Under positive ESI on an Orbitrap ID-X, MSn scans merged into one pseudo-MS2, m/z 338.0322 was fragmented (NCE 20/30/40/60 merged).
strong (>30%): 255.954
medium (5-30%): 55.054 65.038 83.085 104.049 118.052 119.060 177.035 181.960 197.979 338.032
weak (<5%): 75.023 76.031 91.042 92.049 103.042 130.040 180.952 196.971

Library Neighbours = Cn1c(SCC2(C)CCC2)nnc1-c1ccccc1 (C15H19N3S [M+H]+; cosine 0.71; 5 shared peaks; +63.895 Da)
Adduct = [M+H]+
Formula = C14H16BrN3S
Smiles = S=c1[nH]nc(-c2ccccc2Br)n1C1CCCCC1
